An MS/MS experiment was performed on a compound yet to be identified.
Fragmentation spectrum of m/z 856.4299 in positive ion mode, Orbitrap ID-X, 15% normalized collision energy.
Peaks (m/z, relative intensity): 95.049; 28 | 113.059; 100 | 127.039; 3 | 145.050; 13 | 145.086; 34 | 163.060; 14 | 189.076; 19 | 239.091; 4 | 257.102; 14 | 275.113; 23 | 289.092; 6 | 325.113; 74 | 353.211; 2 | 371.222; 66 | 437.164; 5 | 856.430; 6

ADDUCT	[M+NH4]+
PRECURSOR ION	C42H66NO17+
FRAGMENTS	371.222 C23H31O4+; 325.113 C12H21O10+; 113.059 C6H9O2+
FORMULA	C42H62O17
RDBE	12
GROUPS	lactone; alcohol; methoxy; glycoside; epoxide; steroid-type tetracycle
NAME	Dehydroadynerigenin beta-neritrioside
SMILES	COC1CC(OC2CCC3(C)C(CCC45OC46CC=C(C4=CC(=O)OC4)C6(C)CCC35)C2)OC(C)C1OC1OC(COC2OC(CO)C(O)C(O)C2O)C(O)C(O)C1O
REPORTED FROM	Nerium oleander
